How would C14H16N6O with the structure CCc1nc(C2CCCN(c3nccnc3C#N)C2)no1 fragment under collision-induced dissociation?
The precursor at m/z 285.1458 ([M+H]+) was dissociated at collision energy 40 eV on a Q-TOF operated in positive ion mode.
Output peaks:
132.056   20 (C7H6N3+)
133.051   33 (C6H5N4+)
147.067   18 (C7H7N4+)
157.052   17 (C8H5N4+)
158.072   14 (C9H8N3+)
159.068   59 (C8H7N4+)
168.056   16 (C10H6N3+)
170.072   17 (C10H8N3+)
171.068   19 (C9H7N4+)
172.075   11
184.064   90
185.083   40 (C10H9N4+)
187.100   34 (C10H11N4+)
195.067   25
212.094   100 (C11H10N5+)
229.121   20 (C11H13N6+)
